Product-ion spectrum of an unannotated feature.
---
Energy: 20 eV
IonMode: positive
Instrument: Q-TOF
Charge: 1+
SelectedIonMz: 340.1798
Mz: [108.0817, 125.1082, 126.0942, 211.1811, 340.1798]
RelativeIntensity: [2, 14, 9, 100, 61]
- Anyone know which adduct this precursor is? [M+H]+
- Molecular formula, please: C17H26ClN3O2
- Structure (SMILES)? CCC(C)(COc1ncccc1Cl)NC(=O)C1CCN(C)CC1
